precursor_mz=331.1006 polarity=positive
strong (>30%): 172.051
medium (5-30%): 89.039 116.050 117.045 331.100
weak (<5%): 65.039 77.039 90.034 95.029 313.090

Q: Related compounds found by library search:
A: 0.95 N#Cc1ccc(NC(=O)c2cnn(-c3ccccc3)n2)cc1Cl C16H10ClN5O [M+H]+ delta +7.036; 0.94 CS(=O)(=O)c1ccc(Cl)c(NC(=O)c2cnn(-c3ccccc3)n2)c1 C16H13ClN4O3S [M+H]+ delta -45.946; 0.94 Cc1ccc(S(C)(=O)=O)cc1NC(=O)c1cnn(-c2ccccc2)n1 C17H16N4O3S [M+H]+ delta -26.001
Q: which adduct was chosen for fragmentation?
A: [M+H]+
Q: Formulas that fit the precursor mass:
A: C17H16FN2O2P (-0.1 ppm), C9H12F2N10S (-0.6 ppm), C16H12F2N4O2 (+1.5 ppm), C16H20F2OS2 (+2.9 ppm), C12H20F2O6S (-4.7 ppm); 79 CHNOPSFCl formulas within 10 ppm
Q: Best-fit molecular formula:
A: C16H12F2N4O2
Q: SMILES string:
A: O=C(Nc1ccc(OC(F)F)cc1)c1cnn(-c2ccccc2)n1
Q: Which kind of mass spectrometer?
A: Bruker timsTOF Pro 2
Q: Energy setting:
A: 20/40/60 eV combined
Q: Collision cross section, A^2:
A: 178.5
